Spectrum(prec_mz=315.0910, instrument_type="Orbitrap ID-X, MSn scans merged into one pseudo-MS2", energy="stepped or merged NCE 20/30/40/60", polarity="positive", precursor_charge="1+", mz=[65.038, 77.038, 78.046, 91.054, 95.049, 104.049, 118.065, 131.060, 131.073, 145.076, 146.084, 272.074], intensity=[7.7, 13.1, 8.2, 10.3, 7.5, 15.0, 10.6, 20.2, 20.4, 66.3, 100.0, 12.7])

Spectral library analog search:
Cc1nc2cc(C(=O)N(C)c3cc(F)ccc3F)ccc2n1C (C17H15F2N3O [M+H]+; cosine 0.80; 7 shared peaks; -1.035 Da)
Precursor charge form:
[M+H]+
Formula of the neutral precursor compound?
C15H14N4O2S
Which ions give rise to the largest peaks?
91.054 C7H7+, 78.046 C6H6+, 77.038 C6H5+
Substructure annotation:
sulfone; benzene ring
Enter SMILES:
Cc1ccc(-n2nnnc2CS(=O)(=O)c2ccccc2)cc1
